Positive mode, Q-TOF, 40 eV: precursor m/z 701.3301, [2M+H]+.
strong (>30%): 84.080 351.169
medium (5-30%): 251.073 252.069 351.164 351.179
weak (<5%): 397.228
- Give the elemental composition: C21H22N2O3
- Elucidated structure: COc1ccccc1-c1cccc2cc(C(=O)NC3CCNCC3)oc12
